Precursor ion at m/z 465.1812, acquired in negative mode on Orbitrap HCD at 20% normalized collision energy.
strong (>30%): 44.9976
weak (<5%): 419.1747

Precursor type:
[M+HCOO]-
Candidate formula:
C20H28N4O4S
Annotated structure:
CCOc1ccc(CNC(=O)C2CCN(S(=O)(=O)c3cn(CC)cn3)CC2)cc1
Which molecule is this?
N-[(4-ETHOXYPHENYL)METHYL]-1-[(1-ETHYL-1H-IMIDAZOL-4-YL)SULFONYL]PIPERIDINE-4-CARBOXAMIDE
